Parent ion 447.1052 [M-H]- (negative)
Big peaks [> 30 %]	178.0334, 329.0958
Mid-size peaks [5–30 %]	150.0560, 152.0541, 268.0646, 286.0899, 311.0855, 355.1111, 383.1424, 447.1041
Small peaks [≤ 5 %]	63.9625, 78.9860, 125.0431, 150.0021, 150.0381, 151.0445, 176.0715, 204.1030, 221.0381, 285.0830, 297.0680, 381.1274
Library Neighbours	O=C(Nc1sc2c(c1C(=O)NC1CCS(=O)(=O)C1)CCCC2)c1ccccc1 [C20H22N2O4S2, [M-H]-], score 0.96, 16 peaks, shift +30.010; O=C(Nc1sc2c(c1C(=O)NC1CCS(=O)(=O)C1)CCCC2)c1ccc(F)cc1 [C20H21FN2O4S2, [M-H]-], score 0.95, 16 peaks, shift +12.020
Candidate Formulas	C21H24N2O5S2 (-0.4 ppm), C10H22Cl2F4N8O3 (-0.7 ppm), C11H25ClF3N4O7P (+5.2 ppm), C17H26ClN4O4PS (+5.3 ppm); 322 CHNOPSFCl formulas within 10 ppm
Formula	C21H24N2O5S2
Fragments	355.1111 C19H19N2O3S-; 329.0958 C17H17N2O3S-; 178.0334 C9H8NOS-
Smiles	COc1ccccc1C(=O)Nc1sc2c(c1C(=O)NC1CCS(=O)(=O)C1)CCCC2
Instrument	Bruker timsTOF Pro 2
Collision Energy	40 eV
Ccs	205.4
